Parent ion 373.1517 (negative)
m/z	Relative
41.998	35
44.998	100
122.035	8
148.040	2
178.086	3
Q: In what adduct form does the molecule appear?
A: [M+HCOO]-
Q: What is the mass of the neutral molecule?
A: 328.1535
Q: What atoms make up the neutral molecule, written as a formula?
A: C17H20N4O3
Q: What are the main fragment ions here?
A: 41.998 CNO-
Q: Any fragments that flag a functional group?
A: 41.998 = cyanate
Q: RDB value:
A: 10
Q: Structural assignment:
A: CC(C)Oc1ccc(C(=O)NCCNC(=O)c2cnccn2)cc1
Q: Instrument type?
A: Orbitrap ID-X
Q: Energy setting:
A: NCE 60%
